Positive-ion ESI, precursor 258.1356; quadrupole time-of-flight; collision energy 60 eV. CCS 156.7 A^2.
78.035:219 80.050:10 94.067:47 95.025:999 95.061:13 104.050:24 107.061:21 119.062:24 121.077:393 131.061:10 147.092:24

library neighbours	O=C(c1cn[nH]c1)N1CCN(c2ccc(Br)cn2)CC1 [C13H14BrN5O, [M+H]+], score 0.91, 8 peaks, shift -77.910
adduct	[M+H]+
neutral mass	257.1277
candidate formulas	C13H15N5O (+2.6 ppm), C11H20N3O2P (-3.9 ppm), C7H17F2N5O3 (-6.3 ppm); 12 CHNOPSFCl formulas within 10 ppm
formula	C13H15N5O
fragments	121.077 C7H9N2+; 95.025 C4H3N2O+; 78.035 C5H4N+
smiles	O=C(c1cn[nH]c1)N1CCN(c2ccccn2)CC1
